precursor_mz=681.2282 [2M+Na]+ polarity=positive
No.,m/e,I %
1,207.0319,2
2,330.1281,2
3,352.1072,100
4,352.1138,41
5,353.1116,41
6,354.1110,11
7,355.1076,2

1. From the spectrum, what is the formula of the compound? C17H19N3O2S
2. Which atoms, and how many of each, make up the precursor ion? C34H38N6NaO4S2+
3. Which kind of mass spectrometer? Bruker timsTOF Pro 2
4. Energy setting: 40 eV
5. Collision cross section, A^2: 237.3
